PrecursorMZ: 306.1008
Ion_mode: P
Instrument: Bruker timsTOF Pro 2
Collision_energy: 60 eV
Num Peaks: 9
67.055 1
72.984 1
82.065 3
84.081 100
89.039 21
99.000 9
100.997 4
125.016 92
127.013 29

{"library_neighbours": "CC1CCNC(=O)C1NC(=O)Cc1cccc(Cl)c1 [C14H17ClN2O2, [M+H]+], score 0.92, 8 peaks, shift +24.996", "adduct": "[M+H]+", "candidate_formulas": "C15H16ClN3O2 (+1.4 ppm), C14H16N3O3P (+2.0 ppm), C13H21ClNO3P (-4.0 ppm); 50 CHNOPSFCl formulas within 10 ppm", "formula": "C15H16ClN3O2", "precursor_ion": "C15H17ClN3O2+", "fragments": "125.016 C7H6Cl+, 89.039 C7H5+, 84.081 C5H10N+", "diagnostic_ions": "125.016 = chlorobenzyl; 84.081 = tetrahydropyridinium (piperidine type)", "smiles": "n1conc1C1CCCCN1C(=O)Cc1cccc(Cl)c1", "name": "2-(3-chlorophenyl)-1-[2-(1,2,4-oxadiazol-3-yl)piperidin-1-yl]ethan-1-one"}
